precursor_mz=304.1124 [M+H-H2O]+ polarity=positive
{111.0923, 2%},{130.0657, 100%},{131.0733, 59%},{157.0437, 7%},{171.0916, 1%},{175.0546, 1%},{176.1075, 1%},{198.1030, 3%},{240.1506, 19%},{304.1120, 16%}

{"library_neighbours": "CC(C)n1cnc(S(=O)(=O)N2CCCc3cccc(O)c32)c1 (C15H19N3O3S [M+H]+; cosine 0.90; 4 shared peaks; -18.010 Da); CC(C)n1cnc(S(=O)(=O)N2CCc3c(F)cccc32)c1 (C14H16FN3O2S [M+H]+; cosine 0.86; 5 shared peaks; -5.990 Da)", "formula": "C15H19N3O3S", "groups": "alcohol; aniline nitrogen; sulfonamide; benzene ring; imidazole", "smiles": "CC(C)n1cnc(S(=O)(=O)Nc2ccccc2C=CCO)c1", "name": "N-[2-(3-hydroxyprop-1-en-1-yl)phenyl]-1-(propan-2-yl)-1H-imidazole-4-sulfonamide", "instrument": "Bruker timsTOF Pro 2", "collision_energy": "20 eV", "ccs": "168.3"}
